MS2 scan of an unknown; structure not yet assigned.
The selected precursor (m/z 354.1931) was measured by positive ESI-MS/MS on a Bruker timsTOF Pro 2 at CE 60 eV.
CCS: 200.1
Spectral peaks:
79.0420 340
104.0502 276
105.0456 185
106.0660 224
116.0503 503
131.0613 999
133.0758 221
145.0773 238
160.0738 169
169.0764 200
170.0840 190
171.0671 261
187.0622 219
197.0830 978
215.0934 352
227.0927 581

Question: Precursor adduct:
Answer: [M+H]+
Question: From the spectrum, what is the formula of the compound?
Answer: C19H23N5O2
Question: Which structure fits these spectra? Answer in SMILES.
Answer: O=C(Nc1cc(-c2ccncc2)n[nH]1)C1CN(C(=O)C2CCCCC2)C1
